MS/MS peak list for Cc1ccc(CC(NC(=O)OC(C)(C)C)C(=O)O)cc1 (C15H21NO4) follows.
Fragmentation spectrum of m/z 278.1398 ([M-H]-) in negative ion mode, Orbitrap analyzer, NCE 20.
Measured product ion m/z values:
{"x": [41.9980,161.0600,204.0656],
 "h": [7,16,100],
 "label": ["CNO-","",""]}
